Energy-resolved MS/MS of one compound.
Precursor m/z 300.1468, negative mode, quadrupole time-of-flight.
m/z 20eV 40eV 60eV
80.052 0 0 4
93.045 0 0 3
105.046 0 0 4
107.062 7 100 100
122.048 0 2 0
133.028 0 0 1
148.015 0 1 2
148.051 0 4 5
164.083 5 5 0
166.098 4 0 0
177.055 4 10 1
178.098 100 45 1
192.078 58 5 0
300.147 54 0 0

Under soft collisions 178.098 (C9H12N3O-) leads; under hard collisions 107.062 (C6H7N2-) leads.
Which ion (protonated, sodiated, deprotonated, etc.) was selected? [M-H]-. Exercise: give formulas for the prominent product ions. 192.078 C9H10N3O2-; 178.098 C9H12N3O-; 177.055 C8H7N3O2-; 107.062 C6H7N2-. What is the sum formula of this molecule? C15H19N5O2. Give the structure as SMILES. CCc1[nH]ncc1C(=O)N(C)CC(=O)Nc1cc(C)ccn1.
